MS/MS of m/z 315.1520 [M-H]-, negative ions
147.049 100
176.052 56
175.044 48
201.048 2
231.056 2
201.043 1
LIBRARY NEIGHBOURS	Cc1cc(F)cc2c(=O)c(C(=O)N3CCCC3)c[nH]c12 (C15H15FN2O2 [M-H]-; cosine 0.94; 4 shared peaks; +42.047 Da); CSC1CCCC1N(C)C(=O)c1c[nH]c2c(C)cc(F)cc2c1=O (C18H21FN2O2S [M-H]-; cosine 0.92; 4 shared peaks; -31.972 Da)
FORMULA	C18H21FN2O2
FRAGMENTS	176.052 C10H7FNO-, 175.044 C10H6FNO-, 147.049 C9H6FN-
GROUPS	amide, benzene ring, pyridine, aryl fluoride
SMILES	Cc1cc(F)cc2c(=O)c(C(=O)N3CC(C)(C)C3(C)C)c[nH]c12
INSTRUMENT	Bruker timsTOF Pro 2
COLLISION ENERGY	60 eV
CCS	178.9
